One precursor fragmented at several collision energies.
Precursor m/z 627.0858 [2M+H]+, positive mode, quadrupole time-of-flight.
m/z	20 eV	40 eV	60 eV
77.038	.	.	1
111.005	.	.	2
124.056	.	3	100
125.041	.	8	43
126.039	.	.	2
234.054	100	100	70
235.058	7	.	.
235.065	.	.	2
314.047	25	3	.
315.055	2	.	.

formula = C11H11F4NO3S
smiles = C(=O)(CC(F)(F)F)Nc1ccc(CS(C)(=O)=O)c(F)c1
